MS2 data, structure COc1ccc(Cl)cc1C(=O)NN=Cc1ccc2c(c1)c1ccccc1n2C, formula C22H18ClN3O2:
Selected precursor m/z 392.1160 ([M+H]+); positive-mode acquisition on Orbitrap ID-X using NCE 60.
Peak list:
dominant (> 30 %): 169.0052 [C8H6ClO2+],180.0809 [C13H10N+],198.0914
intermediate (5–30 %): 207.0918 [C14H11N2+],192.0683 [C13H8N2+],152.0621,153.0699,184.0760,139.0059
minor (≤ 5 %): 125.9867 [C6H3ClO+],206.0837 [C14H10N2+],129.0102 [C6H6ClO+],141.0100 [C7H6ClO+],113.0151 [C6H6Cl+],95.0492,171.9923
